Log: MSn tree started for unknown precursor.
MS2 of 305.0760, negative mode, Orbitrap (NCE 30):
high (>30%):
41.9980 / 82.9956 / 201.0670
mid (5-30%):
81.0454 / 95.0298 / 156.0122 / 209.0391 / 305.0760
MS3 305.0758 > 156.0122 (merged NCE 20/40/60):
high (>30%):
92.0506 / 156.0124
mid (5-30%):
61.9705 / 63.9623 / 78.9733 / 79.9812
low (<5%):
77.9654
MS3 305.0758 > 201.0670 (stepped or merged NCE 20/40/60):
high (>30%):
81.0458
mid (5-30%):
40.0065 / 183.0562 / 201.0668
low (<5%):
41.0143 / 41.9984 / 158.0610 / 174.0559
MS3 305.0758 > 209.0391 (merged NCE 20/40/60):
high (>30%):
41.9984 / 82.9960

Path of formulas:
C15H14FN2O2S- -(C4H5FS)-> C11H9N2O2-
C15H14FN2O2S- -(C6H5F)-> C9H9N2O2S-
Which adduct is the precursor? [M-H]-
Identify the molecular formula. C15H15FN2O2S
Putative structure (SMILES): O=C(NCCCNC(=O)c1ccccc1F)c1cccs1
